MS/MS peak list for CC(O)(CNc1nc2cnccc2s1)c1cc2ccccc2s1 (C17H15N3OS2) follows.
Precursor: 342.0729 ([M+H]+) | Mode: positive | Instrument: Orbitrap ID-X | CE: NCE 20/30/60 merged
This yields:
- DOMINANT (above 30% of base peak): 290.0747 324.0622 [C17H14N3S2+] 342.0726 [C17H16N3OS2+]
- INTERMEDIATE (5-30%): 129.0695 136.0087 [C6H4N2S+] 137.0164 [C6H5N2S+] 147.0260 [C9H7S+] 151.0194 [C6H5N3S+] 152.0273 [C6H6N3S+] 276.0592 281.0204 291.0827
